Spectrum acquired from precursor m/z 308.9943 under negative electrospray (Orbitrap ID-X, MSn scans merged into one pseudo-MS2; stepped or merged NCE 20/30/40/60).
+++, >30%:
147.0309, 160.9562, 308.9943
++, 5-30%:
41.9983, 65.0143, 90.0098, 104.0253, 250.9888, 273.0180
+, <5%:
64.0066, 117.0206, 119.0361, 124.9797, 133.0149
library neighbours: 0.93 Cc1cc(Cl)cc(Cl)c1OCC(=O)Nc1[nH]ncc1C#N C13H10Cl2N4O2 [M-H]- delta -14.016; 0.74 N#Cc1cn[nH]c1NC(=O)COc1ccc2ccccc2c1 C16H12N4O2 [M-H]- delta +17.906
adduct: [M-H]-
neutral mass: 310.0024
candidate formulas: C12H16Cl2OS2 (-1.2 ppm), C9H14Cl2F2O3S (+2.3 ppm), C13H5F3N2O2S (-2.6 ppm), C12H8Cl2N4O2 (-2.8 ppm), C8H17ClFO3PS2 (-4.4 ppm); 44 CHNOPSFCl formulas within 5 ppm
formula: C12H8Cl2N4O2
fragments: 273.0180 C12H6ClN4O2-; 160.9562 C6H3Cl2O-; 147.0309 C6H3N4O-; 90.0098 C4N3-; 41.9983 CNO-
smiles: C(#N)c1cn[nH]c1NC(=O)COc1ccc(Cl)cc1Cl
